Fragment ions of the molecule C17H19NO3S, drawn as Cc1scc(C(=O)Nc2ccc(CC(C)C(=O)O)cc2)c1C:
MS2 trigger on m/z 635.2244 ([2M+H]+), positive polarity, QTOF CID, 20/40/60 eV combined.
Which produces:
318.117[1000] 139.022[423] 244.080[383] 113.042[131] 300.105[81] 206.081[22]
